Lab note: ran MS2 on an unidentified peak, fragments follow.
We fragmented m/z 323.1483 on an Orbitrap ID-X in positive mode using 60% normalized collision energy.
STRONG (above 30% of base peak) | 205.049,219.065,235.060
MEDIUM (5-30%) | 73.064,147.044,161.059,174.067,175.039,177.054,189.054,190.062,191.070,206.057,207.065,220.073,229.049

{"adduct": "[M+H]+", "formula": "C17H22O6", "name": "6-[(2S)-2-hydroxy-3-methoxy-3-methylbutyl]-5,7-dimethoxychromen-2-one", "smiles": "COc1cc2oc(=O)ccc2c(OC)c1CC(O)C(C)(C)OC"}
